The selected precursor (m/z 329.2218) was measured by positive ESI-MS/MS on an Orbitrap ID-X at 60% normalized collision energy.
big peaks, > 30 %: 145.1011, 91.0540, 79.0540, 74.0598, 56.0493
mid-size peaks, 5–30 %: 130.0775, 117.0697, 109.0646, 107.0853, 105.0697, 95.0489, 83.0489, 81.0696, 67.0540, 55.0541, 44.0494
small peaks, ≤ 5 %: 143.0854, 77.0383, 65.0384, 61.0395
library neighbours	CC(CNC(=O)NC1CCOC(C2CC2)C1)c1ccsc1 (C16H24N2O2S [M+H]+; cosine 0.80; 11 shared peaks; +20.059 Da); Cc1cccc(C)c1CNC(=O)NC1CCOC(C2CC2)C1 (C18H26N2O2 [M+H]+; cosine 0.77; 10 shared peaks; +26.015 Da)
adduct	[M+H]+
neutral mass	328.2151
formula	C20H28N2O2
precursor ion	C20H29N2O2+
fragments	145.1011 C11H13+; 117.0697 C9H9+; 91.0540 C7H7+; 81.0696 C6H9+; 79.0540 C6H7+; 74.0598 C3H8NO+; 56.0493 C3H6N+; 44.0494 C2H6N+
diagnostic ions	91.0540 = benzyl/tropylium
smiles	c12ccccc1C(NC(=O)NC1CCOC(C3CC3)C1)CC2(C)C
name	1-(2-cyclopropyloxan-4-yl)-3-(3,3-dimethyl-2,3-dihydro-1H-inden-1-yl)urea
